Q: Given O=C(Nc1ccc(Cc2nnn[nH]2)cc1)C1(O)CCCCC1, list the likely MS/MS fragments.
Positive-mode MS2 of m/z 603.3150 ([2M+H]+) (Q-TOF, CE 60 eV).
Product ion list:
+++ [30-100%]: 106.0653 [C7H8N+] 202.0729 [C9H8N5O+] 214.1233 [C14H16NO+] | ++ [5-30%]: 109.0651 [C7H9O+] 132.0463 [C8H6NO+] 232.1353 [C14H18NO2+] 256.1450 284.1493 [C15H18N5O+] | + [0-5%]: 81.0696 [C6H9+] 83.0859 [C6H11+] 174.0770 [C8H8N5+] 228.1477
